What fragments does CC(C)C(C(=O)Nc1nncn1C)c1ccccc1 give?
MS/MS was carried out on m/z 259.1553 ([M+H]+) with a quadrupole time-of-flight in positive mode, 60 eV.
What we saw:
65.039,53 = C5H5+ / 77.039,21 = C6H5+ / 91.055,999 = C7H7+ / 99.067,243 = C3H7N4+ / 105.071,44
